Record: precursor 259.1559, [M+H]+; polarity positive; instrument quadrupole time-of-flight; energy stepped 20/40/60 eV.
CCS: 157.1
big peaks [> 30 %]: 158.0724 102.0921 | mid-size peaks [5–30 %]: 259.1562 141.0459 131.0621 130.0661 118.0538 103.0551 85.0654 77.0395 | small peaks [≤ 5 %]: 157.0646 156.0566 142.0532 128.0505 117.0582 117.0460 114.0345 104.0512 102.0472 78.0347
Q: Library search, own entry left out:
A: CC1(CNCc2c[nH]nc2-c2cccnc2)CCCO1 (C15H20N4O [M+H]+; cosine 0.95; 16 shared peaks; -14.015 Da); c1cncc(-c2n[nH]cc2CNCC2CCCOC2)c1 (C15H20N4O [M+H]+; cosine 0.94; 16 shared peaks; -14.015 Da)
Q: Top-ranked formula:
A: C14H18N4O
Q: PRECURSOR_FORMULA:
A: C14H19N4O+
Q: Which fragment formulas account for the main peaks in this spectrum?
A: 158.0724 C9H8N3+, 131.0621 C8H7N2+, 102.0921 C5H12NO+
Q: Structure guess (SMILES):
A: c1cncc(-c2n[nH]cc2CNCC2CCCO2)c1
